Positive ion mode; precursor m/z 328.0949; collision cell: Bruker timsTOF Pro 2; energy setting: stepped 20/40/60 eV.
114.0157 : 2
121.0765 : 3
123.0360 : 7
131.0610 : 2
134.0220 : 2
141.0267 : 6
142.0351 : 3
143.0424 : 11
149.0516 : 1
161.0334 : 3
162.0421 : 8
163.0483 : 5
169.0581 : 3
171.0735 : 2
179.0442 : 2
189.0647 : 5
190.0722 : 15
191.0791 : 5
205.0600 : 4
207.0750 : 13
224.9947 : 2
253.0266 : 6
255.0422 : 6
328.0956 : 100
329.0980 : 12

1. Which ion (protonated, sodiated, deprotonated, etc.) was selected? [M+H]+
2. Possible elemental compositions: C15H18ClNO5 (+0.8 ppm), C19H12F3NO (+1.6 ppm), C11H16F3N3O3S (+3.6 ppm); 69 CHNOPSFCl formulas within 10 ppm
3. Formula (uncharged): C11H16F3N3O3S
4. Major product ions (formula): 255.0422 C8H10F3N2O2S+, 253.0266 C8H8F3N2O2S+, 163.0483 C6H6F3N2+
5. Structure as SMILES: CCNc1ncc(S(=O)(=O)N(C)CCO)cc1C(F)(F)F
